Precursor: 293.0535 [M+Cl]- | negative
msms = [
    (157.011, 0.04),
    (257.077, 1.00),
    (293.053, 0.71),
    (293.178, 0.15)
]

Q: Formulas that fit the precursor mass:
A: C12H19O2PS (-0.9 ppm), C19H11F (-1.5 ppm), C13H19ClOS (-1.6 ppm), C10H14N2O6 (-4.2 ppm); 12 CHNOPSFCl formulas within 5 ppm
Q: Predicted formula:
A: C10H14N2O6
Q: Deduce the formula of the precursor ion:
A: C10H14ClN2O6-
Q: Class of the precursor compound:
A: Nucleosides, nucleotides, and analogues / Pyrimidine nucleosides
Q: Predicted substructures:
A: alcohol; pyrimidine
Q: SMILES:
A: Cc1cn(C2OC(CO)C(O)C2O)c(=O)[nH]c1=O
Q: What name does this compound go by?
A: 5-Methyluridine
Q: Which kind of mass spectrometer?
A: Orbitrap ID-X
Q: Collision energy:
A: 15% (normalized)
